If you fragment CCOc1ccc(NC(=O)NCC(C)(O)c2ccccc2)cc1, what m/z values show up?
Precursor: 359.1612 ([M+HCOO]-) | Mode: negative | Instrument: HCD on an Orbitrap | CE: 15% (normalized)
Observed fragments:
# strong (above 30% of base peak)
44.998 / 176.071 / 313.155 [C18H21N2O3-]
# weak (below 5%)
41.998 [CNO-] / 359.160
